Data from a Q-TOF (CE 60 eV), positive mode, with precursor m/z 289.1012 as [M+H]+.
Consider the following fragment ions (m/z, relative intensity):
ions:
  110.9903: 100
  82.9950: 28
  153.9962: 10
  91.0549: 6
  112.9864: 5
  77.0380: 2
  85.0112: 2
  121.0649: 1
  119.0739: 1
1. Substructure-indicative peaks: 91.0549 = benzyl/tropylium; 77.0380 = phenyl
2. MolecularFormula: C15H16N2O2S
3. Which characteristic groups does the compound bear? amide; benzene ring; thiophene
4. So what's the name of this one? N2-(3-ethyl-4-methylphenyl)thiophene-2,5-dicarboxamide
5. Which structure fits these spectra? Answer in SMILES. CCc1cc(NC(=O)c2ccc(C(N)=O)s2)ccc1C
